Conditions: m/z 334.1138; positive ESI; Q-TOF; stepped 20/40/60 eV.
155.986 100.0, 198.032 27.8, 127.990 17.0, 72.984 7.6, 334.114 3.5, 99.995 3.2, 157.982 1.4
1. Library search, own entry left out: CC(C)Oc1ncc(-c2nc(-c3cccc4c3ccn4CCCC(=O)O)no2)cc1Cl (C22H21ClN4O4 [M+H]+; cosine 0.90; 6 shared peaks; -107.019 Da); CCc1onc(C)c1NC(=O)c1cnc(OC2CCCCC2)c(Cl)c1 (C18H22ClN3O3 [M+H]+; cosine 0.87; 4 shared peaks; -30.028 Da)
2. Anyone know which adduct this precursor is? [M+H]+
3. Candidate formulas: C14H23NO4S2 (-1.0 ppm), C9H15F4N5O4 (+1.5 ppm), C14H18ClF2N3O2 (+2.9 ppm), C10H22F2N3O3PS (-6.7 ppm), C19H18ClF2N (-9.2 ppm); 65 CHNOPSFCl formulas within 10 ppm
4. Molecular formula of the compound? C14H18ClF2N3O2
5. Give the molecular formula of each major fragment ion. 198.032 C9H9ClNO2+, 155.986 C6H3ClNO2+, 127.990 C5H3ClNO+, 99.995 C4H3ClN+
6. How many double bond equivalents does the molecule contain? 6
7. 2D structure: O(c1ncc(C(=O)N2CCNCC2C(F)F)cc1Cl)C(C)C
8. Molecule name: 1-[5-chloro-6-(propan-2-yloxy)pyridine-3-carbonyl]-2-(difluoromethyl)piperazine
